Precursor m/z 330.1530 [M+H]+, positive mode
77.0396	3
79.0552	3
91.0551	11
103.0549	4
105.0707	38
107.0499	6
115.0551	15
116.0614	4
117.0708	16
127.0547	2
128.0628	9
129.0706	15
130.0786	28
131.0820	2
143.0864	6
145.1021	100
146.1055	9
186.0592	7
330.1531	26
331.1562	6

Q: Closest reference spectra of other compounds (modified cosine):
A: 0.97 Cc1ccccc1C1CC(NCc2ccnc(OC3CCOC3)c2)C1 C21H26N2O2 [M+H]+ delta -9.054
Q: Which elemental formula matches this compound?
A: C19H23NO2S
Q: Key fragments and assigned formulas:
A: 145.1021 C11H13+; 130.0786 C10H10+; 105.0707 C8H9+
Q: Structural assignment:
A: C1(NCc2ccc(S(C)(=O)=O)cc2)CC(c2ccccc2C)C1
Q: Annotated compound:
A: N-[(4-methanesulfonylphenyl)methyl]-3-(2-methylphenyl)cyclobutan-1-amine
Q: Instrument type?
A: Bruker timsTOF Pro 2
Q: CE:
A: stepped 20/40/60 eV
Q: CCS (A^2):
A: 182.6
